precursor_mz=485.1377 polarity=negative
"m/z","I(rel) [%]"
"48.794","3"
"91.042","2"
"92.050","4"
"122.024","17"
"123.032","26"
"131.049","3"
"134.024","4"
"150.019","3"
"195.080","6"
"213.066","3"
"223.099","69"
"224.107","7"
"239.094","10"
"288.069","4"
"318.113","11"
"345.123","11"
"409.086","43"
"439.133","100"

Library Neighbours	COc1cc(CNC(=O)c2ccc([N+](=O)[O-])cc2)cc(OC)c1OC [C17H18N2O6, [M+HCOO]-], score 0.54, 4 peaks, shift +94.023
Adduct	[M+HCOO]-
Neutral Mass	440.1406
Formula	C23H24N2O5S
Fragments	409.086 C21H17N2O5S-, 288.069 C15H14NO3S-, 224.107 C15H14NO-, 134.024 C7H4NO2-, 92.050 C6H6N-
Smiles	COc1ccc(OC)c(NS(=O)(=O)c2ccc(NC(=O)CCc3ccccc3)cc2)c1
Instrument	Orbitrap ID-X
Collision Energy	merged NCE 15/20/60
